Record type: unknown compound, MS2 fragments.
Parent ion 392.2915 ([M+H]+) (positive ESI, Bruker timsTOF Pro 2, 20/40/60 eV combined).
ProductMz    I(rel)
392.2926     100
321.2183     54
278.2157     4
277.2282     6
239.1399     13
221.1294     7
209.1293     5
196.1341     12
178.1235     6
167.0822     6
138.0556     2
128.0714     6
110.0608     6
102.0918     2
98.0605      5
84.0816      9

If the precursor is [M+H]+, then M = 392.2915 - 1.0073 = 391.2842 Da.
10 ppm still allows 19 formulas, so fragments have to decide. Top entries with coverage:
C22H37N3O3 +1.9 ppm, 91%
C17H38ClN7O +4.1 ppm, 52%
C16H38N7O2P +4.5 ppm, 64%
Best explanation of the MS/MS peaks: C22H37N3O3 (+1.9 ppm, RDBE 6).
Formulas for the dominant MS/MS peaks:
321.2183 C18H29N2O3+, loss of pyrrolidine (C4H9N)
239.1399 C12H19N2O3+, loss of C10H19N
221.1294 C12H17N2O2+, loss of C10H21NO
196.1341 C11H18NO2+, loss of C11H20N2O
84.0816 C5H10N+, loss of C17H28N2O3; tetrahydropyridinium (piperidine type)
All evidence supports C22H37N3O3 with the connectivity C1CCCCC1OC1CCN(C(=O)C2CCN(C(=O)N3CCCC3)CC2)CC1.
